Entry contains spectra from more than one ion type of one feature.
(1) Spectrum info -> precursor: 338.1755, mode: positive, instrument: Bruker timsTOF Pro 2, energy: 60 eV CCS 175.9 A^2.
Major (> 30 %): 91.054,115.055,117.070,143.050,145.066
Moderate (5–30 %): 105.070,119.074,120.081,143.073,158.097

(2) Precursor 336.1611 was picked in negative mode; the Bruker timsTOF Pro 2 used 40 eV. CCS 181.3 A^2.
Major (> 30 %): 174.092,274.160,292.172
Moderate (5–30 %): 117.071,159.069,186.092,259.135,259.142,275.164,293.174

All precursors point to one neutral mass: 337.1682 from 338.1755 as [M+H]+, 337.1684 from 336.1611 as [M-H]-.
1. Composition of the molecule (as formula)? C21H23NO3
2. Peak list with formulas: from the [M+H]+ precursor, 145.066 C10H9O+; 143.050 C10H7O+; 117.070 C9H9+; 115.055 C9H7+; 91.054 C7H7+
3. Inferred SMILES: CCc1cccc(CC)c1NC(=O)C1(C)Cc2ccccc2C(=O)O1
